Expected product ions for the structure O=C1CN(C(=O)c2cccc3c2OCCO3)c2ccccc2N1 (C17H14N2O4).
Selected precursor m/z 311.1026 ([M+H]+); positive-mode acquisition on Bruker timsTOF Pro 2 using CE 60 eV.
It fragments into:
>30%:
107.0131 [C6H3O2+],163.0396 [C9H7O3+]
5-30%:
77.0389 [C6H5+],107.0496 [C7H7O+],79.0544 [C6H7+],137.0238 [C7H5O3+],135.0446 [C8H7O2+],119.0605 [C7H7N2+],79.0180 [C5H3O+],121.0291 [C7H5O2+]
<5%:
91.0181 [C6H3O+],93.0335 [C6H5O+]
Ion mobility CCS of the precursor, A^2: 166.9
